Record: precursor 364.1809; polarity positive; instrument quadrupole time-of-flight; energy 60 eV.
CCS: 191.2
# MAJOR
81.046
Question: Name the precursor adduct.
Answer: [M+H]+
Question: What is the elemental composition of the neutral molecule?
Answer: C17H25N5O2S
Question: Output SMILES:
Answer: c1ccc(S(=O)(=O)N2CCN(Cc3cnn(C(C)(C)C)c3)CC2)cn1
